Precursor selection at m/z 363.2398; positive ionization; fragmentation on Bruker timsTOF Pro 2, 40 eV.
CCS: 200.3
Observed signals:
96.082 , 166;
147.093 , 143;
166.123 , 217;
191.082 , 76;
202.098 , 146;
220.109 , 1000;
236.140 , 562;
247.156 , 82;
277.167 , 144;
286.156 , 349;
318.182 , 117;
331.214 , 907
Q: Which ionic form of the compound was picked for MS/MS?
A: [M+H]+
Q: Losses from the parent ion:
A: CH4O (methanol) to 331.214
Q: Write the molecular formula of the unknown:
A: C19H30N4O3
Q: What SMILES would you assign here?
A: COC(CN1CCC2(CC1)Cn1nc(C(=O)N(C)C)cc1CO2)C1CC1
